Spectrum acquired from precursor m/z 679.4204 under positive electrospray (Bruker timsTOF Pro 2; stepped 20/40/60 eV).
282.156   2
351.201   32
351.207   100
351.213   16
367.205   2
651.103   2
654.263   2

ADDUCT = [2M+Na]+
NEUTRAL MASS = 328.2151
FORMULA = C20H28N2O2
RDBE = 8
